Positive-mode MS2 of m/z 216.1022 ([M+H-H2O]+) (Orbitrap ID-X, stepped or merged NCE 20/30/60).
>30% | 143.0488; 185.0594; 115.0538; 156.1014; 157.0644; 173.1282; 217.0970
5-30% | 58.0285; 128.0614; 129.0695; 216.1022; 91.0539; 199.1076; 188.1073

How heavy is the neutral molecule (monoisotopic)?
233.1052
Formula, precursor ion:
C13H14NO2+
Product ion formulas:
185.0594 C12H9O2+; 157.0644 C11H9O+; 143.0488 C10H7O+; 115.0538 C9H7+; 58.0285 C2H4NO+
Peak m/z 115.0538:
C9H7+
Which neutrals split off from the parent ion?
CH5N (methylamine) to 185.0594
Structurally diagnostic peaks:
91.0539 = benzyl/tropylium
Predicted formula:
C13H15NO3
Index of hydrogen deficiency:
7
Structural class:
Organoheterocyclic compounds / Piperidines
Substructure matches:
carboxylic acid; lactam; benzene ring
Suggested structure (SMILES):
CN1C(=O)CCC(C(=O)O)C1c1ccccc1
